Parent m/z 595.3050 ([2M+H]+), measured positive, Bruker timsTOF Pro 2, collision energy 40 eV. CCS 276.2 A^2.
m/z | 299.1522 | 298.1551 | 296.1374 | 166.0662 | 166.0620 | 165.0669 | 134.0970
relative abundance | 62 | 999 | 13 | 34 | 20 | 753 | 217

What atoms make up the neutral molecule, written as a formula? C17H19N3O2
Putative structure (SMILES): c1c(C)c(NC(=O)N2CCc3ccccc3C2)cn(C)c1=O
